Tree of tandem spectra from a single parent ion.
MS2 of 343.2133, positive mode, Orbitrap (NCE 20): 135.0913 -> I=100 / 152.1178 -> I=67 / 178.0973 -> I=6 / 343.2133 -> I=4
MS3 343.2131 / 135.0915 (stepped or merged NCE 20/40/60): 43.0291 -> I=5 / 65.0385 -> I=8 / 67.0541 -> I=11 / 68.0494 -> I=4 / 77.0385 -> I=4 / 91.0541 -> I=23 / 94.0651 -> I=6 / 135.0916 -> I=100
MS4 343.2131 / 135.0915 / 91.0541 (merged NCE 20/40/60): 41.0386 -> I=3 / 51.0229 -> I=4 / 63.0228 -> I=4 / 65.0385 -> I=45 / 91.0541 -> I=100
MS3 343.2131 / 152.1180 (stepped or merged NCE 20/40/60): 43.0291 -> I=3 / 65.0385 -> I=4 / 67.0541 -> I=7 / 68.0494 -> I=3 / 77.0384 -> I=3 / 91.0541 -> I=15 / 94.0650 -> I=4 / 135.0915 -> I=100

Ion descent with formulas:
C19H27N4O2+, minus C11H16N2O2 gives C8H11N2+, minus CH4N2 gives C7H7+
C19H27N4O2+, minus C11H13NO2 gives C8H14N3+
- Which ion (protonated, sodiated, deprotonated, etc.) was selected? [M+H]+
- Proposed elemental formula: C19H26N4O2
- Which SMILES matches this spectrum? c1(OCCCC)ccc(NC(=O)NCc2cc(C3CC3)n(C)n2)cc1
